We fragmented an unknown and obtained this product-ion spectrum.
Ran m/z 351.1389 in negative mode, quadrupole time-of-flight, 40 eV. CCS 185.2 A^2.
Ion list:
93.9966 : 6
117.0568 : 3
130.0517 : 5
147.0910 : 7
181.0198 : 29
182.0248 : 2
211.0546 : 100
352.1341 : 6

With [M-H]- as the ion type, we get M = 351.1389 + 1.0073 = 352.1462.
formula_candidates=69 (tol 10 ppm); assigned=C17H24N2O4S; error=+1.4 ppm; rdbe=7
Candidate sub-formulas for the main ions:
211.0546 C9H11N2O2S-, loss of C8H12O2
181.0198 C8H7NO2S-, loss of C9H16NO2
93.9966 CH4NO2S-, loss of C16H19NO2
Substructures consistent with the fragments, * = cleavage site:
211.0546 *N1CCc2ccc(S(=O)(=O)NC)cc21
181.0198 *N1CCc2ccc(S(*)(=O)=O)cc21
93.9966 *S(=O)(=O)NC
The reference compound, CNS(=O)(=O)c1ccc2c(c1)N(C(=O)C1OCCC1C(C)C)CC2, has the formula C17H24N2O4S.
Chiral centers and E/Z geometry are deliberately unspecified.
